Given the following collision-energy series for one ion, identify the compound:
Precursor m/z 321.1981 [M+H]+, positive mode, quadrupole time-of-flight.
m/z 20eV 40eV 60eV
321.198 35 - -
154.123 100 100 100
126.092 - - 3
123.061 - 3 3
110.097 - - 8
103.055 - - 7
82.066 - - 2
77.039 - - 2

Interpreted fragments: 154.123 C9H16NO+. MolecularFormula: C18H25FN2O2. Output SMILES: O=C(NCCc1ccc(F)cc1)C1(N2CCOCC2)CCCC1. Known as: N-[2-(4-fluorophenyl)ethyl]-1-(morpholin-4-yl)cyclopentane-1-carboxamide.
